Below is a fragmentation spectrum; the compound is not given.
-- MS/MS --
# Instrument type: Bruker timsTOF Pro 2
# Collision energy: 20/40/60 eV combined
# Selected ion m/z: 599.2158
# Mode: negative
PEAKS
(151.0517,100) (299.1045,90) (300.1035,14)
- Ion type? [2M-H]-
- Write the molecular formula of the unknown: C16H16N2O4
- Write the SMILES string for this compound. Cn1cc(C(=O)NCC(C(=O)O)c2ccccc2)ccc1=O
- Common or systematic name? 3-[(1-methyl-6-oxo-1,6-dihydropyridin-3-yl)formamido]-2-phenylpropanoic acid
